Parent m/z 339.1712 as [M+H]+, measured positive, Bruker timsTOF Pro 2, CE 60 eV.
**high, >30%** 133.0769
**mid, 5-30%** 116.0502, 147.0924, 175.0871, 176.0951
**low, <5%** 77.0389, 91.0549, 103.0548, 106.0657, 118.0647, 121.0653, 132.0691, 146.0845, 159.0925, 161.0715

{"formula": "C20H22N2O3", "smiles": "COC(=O)C(Cc1ccccc1)Nc1ccc2c(c1)CCC(=O)N2C"}
